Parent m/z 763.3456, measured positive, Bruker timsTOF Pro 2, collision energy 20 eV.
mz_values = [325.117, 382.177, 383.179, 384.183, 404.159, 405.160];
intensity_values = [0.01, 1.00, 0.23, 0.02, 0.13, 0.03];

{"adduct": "[2M+H]+", "precursor_ion": "C42H47N6O8+", "fragments": "382.177 C21H24N3O4+", "formula": "C21H23N3O4", "rdbe": "12", "groups": "amide; benzene ring; piperidine; furan", "smiles": "O=C(NC1CC1)c1cccc(NC(=O)C2CCCN(C(=O)c3ccco3)C2)c1"}
